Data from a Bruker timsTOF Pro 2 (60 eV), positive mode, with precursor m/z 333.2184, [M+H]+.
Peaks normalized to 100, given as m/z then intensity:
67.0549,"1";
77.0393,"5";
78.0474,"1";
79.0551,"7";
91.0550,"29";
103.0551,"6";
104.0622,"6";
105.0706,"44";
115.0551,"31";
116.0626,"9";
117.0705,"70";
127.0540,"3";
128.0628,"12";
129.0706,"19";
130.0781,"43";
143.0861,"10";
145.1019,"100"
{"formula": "C19H28N2O3", "groups": "carboxylic acid; tertiary amine; benzene ring; morpholine", "smiles": "c12ccc(CN3CCOC(CN(C)CC(=O)O)C3)cc1CCCC2"}
